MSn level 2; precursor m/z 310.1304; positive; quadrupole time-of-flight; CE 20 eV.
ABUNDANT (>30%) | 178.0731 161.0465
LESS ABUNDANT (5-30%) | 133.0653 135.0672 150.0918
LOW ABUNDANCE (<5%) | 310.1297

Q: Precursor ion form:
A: [M+H]+
Q: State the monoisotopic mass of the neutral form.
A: 309.1226
Q: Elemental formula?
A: C16H15N5O2
Q: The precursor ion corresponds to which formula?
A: C16H16N5O2+
Q: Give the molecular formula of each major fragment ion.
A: 178.0731 C7H8N5O+; 161.0465 C7H5N4O+; 133.0653 C9H9O+
Q: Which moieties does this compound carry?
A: alcohol; urea; benzene ring; pyridine
Q: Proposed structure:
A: O=C(Nc1nc2ccccn2n1)NC1c2ccccc2CC1O
